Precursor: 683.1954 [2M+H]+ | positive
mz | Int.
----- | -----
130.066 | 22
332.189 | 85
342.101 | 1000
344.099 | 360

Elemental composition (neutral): C18H16ClN3O2. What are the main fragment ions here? 342.101 C18H17ClN3O2+. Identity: 4-chloro-3-[2-(1H-indol-3-yl)acetamido]-N-methylbenzamide. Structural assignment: CNC(=O)c1ccc(Cl)c(NC(=O)Cc2c[nH]c3ccccc23)c1. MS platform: Bruker timsTOF Pro 2. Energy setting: 20 eV. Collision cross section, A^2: 241.8.
